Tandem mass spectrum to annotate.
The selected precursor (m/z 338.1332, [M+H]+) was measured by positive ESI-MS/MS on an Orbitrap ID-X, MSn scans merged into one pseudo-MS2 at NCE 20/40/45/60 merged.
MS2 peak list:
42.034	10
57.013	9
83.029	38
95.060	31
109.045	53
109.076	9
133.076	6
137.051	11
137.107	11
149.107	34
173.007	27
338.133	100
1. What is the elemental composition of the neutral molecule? C16H20FN3O2S
2. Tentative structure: Cc1cc(F)ccc1S(=O)(=O)N1CCCC(c2cnn(C)c2)C1
